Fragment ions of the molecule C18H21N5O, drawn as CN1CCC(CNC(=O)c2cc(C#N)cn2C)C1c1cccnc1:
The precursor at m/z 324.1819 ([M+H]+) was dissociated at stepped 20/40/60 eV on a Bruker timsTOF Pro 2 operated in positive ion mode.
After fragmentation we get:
strong (>30%): 96.082 [C6H10N+] 120.082 [C8H10N+] 133.041 [C7H5N2O+] 324.183 [C18H22N5O+]
medium (5-30%): 78.034 [C5H4N+] 80.050 [C5H6N+] 105.045 [C6H5N2+] 117.058 [C8H7N+] 118.065 [C8H8N+] 130.066 [C9H8N+] 132.082 [C9H10N+] 144.081 [C10H10N+] 163.124 [C10H15N2+] 175.124 [C11H15N2+] 281.139 [C16H17N4O+] 293.140 [C17H17N4O+]
weak (<5%): 83.073 [C5H9N+] 92.050 [C6H6N+] 106.066 [C7H8N+]
